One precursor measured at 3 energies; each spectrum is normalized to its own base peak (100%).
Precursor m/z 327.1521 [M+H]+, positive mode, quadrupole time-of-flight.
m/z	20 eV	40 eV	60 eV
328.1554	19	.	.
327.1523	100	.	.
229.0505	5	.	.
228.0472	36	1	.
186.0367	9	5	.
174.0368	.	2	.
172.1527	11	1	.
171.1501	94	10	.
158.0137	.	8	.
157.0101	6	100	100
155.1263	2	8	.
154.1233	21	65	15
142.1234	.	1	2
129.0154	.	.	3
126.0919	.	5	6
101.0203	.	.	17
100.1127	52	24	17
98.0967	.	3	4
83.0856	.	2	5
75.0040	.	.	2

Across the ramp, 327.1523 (C16H21F2N2O3+) is the base peak at the low end and 157.0101 (C7H3F2O2+) at the high end.
- Molecular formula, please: C16H20F2N2O3
- Substance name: N-[3-(azepan-1-yl)-3-oxopropyl]-2,4-difluoro-6-hydroxybenzamide
- Proposed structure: c1(F)cc(F)cc(O)c1C(=O)NCCC(=O)N1CCCCCC1
